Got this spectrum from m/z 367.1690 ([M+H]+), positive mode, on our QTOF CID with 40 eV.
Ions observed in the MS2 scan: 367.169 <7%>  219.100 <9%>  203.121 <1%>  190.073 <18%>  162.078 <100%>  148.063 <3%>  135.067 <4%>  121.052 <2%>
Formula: C19H19FN6O
Smiles: CN(CC(=O)N1CC=C(c2ccccc2F)CC1)c1ncnc2nc[nH]c12
